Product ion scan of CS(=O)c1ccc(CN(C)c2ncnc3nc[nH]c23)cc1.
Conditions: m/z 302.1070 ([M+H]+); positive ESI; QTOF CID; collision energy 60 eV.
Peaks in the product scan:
mz,intensity
77.039,7
89.039,25
90.047,47
93.033,38
94.040,14
107.050,23
110.019,8
119.036,6
120.043,100
121.051,49
138.014,26
148.062,20
